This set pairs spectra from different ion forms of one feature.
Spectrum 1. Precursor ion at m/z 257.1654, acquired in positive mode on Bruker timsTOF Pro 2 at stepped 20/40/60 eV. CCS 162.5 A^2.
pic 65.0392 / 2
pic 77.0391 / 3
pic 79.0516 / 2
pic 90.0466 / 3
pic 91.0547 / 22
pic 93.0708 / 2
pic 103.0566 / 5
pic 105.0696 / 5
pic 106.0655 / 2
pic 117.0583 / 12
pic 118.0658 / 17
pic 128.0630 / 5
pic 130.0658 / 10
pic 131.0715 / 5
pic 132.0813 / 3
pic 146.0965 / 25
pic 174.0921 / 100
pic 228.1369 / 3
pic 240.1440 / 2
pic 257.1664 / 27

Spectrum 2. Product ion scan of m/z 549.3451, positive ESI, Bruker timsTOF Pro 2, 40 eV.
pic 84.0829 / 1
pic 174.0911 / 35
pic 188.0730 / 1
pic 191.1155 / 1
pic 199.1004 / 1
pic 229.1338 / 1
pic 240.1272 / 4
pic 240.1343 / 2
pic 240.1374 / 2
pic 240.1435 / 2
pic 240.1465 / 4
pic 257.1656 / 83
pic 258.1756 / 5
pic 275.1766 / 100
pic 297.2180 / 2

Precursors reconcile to 274.1687 from 257.1654 as [M+H-H2O]+; 274.1689 from 549.3451 as [2M+H]+.
{"formula": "C16H22N2O2", "fragments": "from the [2M+H]+ precursor, 275.1766 C16H23N2O2+, 257.1656 C16H21N2O+, 174.0911 C11H12NO+", "name": "1-[3-({[(1-hydroxycyclobutyl)methyl]amino}methyl)phenyl]pyrrolidin-2-one", "smiles": "O=C1CCCN1c1cccc(CNCC2(O)CCC2)c1"}
